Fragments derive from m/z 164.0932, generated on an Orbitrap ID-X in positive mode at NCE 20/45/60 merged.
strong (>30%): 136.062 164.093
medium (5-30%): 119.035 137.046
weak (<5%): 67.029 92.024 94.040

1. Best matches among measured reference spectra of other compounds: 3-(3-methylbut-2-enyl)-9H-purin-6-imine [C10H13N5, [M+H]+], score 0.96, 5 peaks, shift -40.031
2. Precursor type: [M+H]+
3. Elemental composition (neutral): C7H9N5
4. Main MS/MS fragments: 136.062 C5H6N5+; 119.035 C5H3N4+
5. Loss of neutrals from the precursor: C2H4 (ethylene) to 136.062
6. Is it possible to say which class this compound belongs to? Purines and purine derivatives
7. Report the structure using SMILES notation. CCn1cnc2c(N)ncnc21
8. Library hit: 9-Ethyladenine
